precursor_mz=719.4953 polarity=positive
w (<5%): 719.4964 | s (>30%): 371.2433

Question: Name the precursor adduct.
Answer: [2M+Na]+
Question: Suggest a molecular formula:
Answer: C19H32N4O2
Question: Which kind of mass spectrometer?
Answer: Bruker timsTOF Pro 2
Question: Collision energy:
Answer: 20 eV
Question: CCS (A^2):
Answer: 276.8
